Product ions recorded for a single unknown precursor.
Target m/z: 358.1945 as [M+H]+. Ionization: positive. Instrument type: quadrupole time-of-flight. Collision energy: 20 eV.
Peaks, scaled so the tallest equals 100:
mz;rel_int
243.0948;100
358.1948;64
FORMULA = C17H25F2N3O3
RDBE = 6
GROUPS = amide; tertiary amine; pyridine; morpholine
NAME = 2-(2,2-difluoroethoxy)-N-{2-[(2R,6S)-2,6-dimethylmorpholin-4-yl]ethyl}-N-methylpyridine-4-carboxamide
SMILES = CC1CN(CCN(C)C(=O)c2ccnc(OCC(F)F)c2)CC(C)O1
